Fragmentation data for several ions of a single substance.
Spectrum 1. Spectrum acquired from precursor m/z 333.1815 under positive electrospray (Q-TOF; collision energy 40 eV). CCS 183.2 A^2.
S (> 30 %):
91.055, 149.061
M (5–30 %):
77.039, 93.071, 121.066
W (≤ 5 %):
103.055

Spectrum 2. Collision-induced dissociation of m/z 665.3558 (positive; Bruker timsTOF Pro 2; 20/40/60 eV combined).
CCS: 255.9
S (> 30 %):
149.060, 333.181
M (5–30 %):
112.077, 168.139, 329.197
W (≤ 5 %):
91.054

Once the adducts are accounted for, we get 332.1742 from 333.1815 as [M+H]+, 332.1743 from 665.3558 as [2M+H]+.
formula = C18H24N2O4
fragments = from the [M+H]+ precursor, 149.061 C9H9O2+, 121.066 C8H9O+, 93.071 C7H9+, 91.055 C7H7+, 77.039 C6H5+
smiles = COc1cccc(C(=O)NC2CCC(=O)NC2C2CCCO2)c1C
name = 3-methoxy-2-methyl-N-[(2S,3S)-6-oxo-2-(oxolan-2-yl)piperidin-3-yl]benzamide
